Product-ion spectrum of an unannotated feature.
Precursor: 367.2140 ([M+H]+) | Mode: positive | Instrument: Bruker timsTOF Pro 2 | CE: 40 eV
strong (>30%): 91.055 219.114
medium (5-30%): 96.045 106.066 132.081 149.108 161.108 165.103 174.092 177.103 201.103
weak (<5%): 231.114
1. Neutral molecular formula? C21H26N4O2
2. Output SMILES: CC(=O)Nc1ccc(NC(=O)C2CN(Cc3ccccc3)CC2N)cc1C
3. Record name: 4-amino-1-benzyl-N-(4-acetamido-3-methylphenyl)pyrrolidine-3-carboxamide
